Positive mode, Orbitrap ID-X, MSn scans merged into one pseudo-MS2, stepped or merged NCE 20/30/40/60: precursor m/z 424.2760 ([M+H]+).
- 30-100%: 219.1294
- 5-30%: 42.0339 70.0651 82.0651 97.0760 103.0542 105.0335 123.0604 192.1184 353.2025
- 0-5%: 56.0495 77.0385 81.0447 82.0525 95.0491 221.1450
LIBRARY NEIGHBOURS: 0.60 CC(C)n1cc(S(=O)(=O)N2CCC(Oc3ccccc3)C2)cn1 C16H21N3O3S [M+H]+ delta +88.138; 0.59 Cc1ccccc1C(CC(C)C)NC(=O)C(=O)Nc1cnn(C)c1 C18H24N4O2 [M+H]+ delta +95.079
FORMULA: C26H34FN3O
FRAGMENTS: 353.2025 C22H26FN2O+, 219.1294 C13H16FN2+, 192.1184 C12H15FN+, 123.0604 C8H8F+, 105.0335 C7H5O+, 103.0542 C8H7+, 97.0760 C5H9N2+, 70.0651 C4H8N+
NEUTRAL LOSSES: C4H9N (pyrrolidine) to 353.2025
SMILES: CC(CN1CCN(CC(c2ccc(F)cc2)N2CCCC2)CC1)C(=O)c1ccccc1
NAME: 3-{4-[2-(4-fluorophenyl)-2-(1-pyrrolidinyl)ethyl]-1-piperazinyl}-2-methyl-1-phenyl-1-propanone
